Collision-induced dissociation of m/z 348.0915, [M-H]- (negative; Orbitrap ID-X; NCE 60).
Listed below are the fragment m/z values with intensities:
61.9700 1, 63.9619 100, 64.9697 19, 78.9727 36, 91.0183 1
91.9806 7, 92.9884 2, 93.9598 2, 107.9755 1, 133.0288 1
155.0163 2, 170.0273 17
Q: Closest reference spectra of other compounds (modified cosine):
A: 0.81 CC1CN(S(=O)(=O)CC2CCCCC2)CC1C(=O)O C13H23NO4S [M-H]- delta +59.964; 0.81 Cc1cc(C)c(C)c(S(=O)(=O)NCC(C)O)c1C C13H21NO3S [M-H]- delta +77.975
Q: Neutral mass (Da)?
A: 349.0984
Q: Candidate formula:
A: C17H19NO5S
Q: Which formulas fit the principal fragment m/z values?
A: 78.9727 HNO2S-; 64.9697 HO2S-; 63.9619 O2S-
Q: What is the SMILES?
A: CC(O)(CNS(=O)(=O)Cc1ccccc1)c1ccc2c(c1)OCO2
